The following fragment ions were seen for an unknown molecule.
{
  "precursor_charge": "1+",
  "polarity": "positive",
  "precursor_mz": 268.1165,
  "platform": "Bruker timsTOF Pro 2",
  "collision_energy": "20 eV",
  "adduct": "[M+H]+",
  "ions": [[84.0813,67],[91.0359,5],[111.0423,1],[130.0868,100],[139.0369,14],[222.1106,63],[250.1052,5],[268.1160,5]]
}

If [M+H]+ is correct, the neutral compound is 268.1165 - 1.0073 = 267.1092 Da.
15 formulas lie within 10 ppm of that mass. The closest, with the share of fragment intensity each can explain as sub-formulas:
C7H18N5O4P -1.6 ppm, 100%
C11H16F3NO3 +3.7 ppm, 100%
C9H13N7O3 +4.6 ppm, 100%
C11H16F3NO3 and C9H13N7O3 explain the fragments about equally well. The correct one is C11H16F3NO3 (+3.7 ppm, RDBE 3).
Assign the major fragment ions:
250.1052 C11H15F3NO2+, loss of water (H2O)
222.1106 C10H15F3NO+, loss of formic acid (or H2O + CO) (CH2O2)
139.0369 C5H6F3O+, loss of C6H11NO2
130.0868 C6H12NO2+, loss of C5H5F3O
84.0813 C5H10N+, loss of C6H7F3O3; tetrahydropyridinium (piperidine type)
Proposed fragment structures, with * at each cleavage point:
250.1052 *C(=O)C1CCCCN1C(=O)CC(C)C(F)(F)F
222.1106 *C1CCCCN1C(=O)CC(C)C(F)(F)F
139.0369 *C(=O)CC(C)C(F)(F)F
130.0868 *N1CCCCC1C(=O)O
Everything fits C1CCCC(C(=O)O)N1C(=O)CC(C)C(F)(F)F, a C11H16F3NO3 molecule.
